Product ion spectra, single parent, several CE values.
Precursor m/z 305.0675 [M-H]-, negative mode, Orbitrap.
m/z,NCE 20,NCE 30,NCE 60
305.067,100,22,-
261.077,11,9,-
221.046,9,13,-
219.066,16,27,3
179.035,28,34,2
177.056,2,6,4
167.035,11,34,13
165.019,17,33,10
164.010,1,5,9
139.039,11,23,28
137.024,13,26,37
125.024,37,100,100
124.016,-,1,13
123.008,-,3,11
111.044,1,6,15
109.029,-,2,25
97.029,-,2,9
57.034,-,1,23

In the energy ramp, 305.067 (C15H13O7-) starts as the base peak and 125.024 (C6H5O3-) ends as it.
Question: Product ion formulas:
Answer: 261.077 C14H13O5-, 219.066 C12H11O4-, 179.035 C9H7O4-, 167.035 C8H7O4-, 165.019 C8H5O4-, 139.039 C7H7O3-, 137.024 C7H5O3-, 125.024 C6H5O3-
Question: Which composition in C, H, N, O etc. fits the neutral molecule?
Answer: C15H14O7
Question: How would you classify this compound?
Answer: Flavonoids / Flavans
Question: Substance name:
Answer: (+)-Gallocatechin
Question: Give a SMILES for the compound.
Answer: C1c2c(O)cc(O)cc2OC(c2cc(O)c(O)c(O)c2)C1O
Question: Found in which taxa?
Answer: Camellia sinensis, Vitis vinifera, Acacia mearnsii, Vicia faba, among others
